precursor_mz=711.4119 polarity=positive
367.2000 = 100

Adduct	[2M+Na]+
Formula	C20H28N2O3
Fragments	367.2000 C20H28N2NaO3+
Instrument	Bruker timsTOF Pro 2
Collision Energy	60 eV
Ccs	268.6
